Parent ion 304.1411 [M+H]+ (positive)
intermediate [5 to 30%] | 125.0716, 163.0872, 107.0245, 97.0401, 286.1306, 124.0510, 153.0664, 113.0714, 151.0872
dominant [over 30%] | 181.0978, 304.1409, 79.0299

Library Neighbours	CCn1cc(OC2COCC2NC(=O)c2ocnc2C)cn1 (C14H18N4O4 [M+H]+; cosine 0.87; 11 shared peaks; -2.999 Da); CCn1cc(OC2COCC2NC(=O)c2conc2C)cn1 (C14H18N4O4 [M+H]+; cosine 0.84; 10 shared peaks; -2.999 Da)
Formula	C14H17N5O3
Rdbe	9
Groups	amide; pyrazole
Smiles	CCn1cc(OC2COCC2NC(=O)c2cnccn2)cn1
Instrument	Bruker timsTOF Pro 2
Collision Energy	20/40/60 eV combined
Ccs	170.5
